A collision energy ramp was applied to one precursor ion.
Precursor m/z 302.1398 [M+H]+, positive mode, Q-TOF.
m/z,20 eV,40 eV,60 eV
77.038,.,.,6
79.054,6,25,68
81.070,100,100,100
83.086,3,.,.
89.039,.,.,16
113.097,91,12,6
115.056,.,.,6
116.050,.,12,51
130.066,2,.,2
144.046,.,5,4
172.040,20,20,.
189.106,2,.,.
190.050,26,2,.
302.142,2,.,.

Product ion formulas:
190.050 C10H8NO3+; 172.040 C10H6NO2+; 116.050 C8H6N+; 113.097 C7H13O+; 81.070 C6H9+; 79.054 C6H7+
Neutral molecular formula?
C17H19NO4
Identified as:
2-methoxycyclohexyl 2-phenyl-1,3-oxazole-4-carboxylate
Structural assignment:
c1ccccc1-c1nc(C(=O)OC2CCCCC2OC)co1
